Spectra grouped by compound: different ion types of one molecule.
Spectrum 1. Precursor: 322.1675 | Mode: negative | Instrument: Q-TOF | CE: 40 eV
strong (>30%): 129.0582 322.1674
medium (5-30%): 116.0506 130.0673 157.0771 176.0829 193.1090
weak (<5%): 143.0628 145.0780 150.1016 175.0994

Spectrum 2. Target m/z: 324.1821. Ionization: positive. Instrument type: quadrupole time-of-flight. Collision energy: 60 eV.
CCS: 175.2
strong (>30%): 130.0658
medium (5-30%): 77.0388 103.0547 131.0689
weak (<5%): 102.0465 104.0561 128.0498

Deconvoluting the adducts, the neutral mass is 323.1748 from 322.1675 as [M-H]-, 323.1748 from 324.1821 as [M+H]+.
{"formula": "C18H21N5O", "fragments": "from the [M-H]- precursor, 193.1090 C9H13N4O-, 157.0771 C10H9N2-, 130.0673 C9H8N-, 129.0582 C9H7N-, 116.0506 C8H6N-", "smiles": "NC(=O)c1cnn2c1CC(CNCc1cccc3[nH]ccc13)CC2"}
